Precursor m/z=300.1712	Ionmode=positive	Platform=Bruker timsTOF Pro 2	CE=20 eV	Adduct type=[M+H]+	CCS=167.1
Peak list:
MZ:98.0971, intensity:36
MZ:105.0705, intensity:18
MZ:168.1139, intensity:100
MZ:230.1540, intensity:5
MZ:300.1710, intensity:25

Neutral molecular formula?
C17H21N3O2
What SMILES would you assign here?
Cc1cccc(CC(=O)N2CCCCCC2c2ncon2)c1
